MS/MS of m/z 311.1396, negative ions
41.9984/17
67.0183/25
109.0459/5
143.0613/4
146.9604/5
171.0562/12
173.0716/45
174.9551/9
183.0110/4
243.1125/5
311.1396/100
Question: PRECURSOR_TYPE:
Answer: [M-H]-
Question: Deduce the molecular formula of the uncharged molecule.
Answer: C18H20N2O3
Question: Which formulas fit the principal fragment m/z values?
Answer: 173.0716 C10H9N2O-; 67.0183 C4H3O-; 41.9984 CNO-
Question: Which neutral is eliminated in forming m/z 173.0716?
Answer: C8H10O2
Question: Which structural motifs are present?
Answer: amide; benzene ring; furan
Question: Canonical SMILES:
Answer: CC(C)C(=O)N1CCCc2ccc(NC(=O)c3ccco3)cc21
Question: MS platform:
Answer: Orbitrap ID-X, MSn scans merged into one pseudo-MS2
Question: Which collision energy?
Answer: NCE 20/40/45/60 merged
